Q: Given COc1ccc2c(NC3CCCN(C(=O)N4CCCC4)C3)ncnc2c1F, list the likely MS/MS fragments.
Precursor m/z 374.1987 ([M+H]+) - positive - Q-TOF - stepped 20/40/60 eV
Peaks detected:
98.0607 (18), 110.0607 (3), 179.0540 (2), 181.1340 (10), 194.0733 (4), 206.0744 (3), 218.0737 (3), 220.0526 (10), 303.1265 (35), 374.2009 (100)
CCS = 188.6
